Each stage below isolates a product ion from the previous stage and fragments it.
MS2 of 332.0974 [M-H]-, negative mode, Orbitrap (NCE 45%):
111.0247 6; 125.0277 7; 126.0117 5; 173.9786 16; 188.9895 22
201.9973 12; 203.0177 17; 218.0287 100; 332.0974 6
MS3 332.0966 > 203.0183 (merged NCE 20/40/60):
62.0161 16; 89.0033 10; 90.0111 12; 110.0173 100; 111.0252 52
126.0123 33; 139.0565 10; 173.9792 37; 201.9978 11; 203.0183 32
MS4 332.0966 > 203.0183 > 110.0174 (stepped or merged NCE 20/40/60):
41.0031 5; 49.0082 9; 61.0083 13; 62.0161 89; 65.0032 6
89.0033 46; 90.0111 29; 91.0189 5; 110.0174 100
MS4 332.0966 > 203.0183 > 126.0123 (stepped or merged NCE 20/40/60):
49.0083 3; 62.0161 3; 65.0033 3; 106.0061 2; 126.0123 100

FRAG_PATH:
C14H19FNO5S- -(C6H11NO2)-> C8H8FO3S- -(C2H5O2S)-> C6H3FO-
Q: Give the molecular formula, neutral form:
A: C14H20FNO5S
Q: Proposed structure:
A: CCOc1ccc(S(=O)(=O)NCC2(O)CCOCC2)cc1F
